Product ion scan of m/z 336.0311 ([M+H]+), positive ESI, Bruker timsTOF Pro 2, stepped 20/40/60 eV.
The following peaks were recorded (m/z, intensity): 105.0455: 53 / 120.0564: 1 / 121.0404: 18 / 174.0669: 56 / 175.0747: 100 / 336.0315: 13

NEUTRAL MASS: 335.0228
PRECURSOR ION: C15H12Cl2N3O2+
FRAGMENTS: 174.0669 C9H8N3O+
FORMULA: C15H11Cl2N3O2
RDBE: 11
GROUPS: benzene ring; pyridine; aryl chloride
SMILES: Clc1cc(Cl)ccc1OC(C)c1nc(-c2ccncc2)no1
